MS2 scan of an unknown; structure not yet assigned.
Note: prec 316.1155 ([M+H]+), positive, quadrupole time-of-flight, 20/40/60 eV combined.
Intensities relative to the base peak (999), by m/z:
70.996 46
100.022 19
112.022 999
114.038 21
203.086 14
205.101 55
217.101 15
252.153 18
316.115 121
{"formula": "C13H21N3O2S2", "smiles": "Cc1ncc(CN2CCN(S(=O)(=O)CC3CC3)CC2)s1", "name": "1-cyclopropylmethanesulfonyl-4-[(2-methyl-1,3-thiazol-5-yl)methyl]piperazine"}
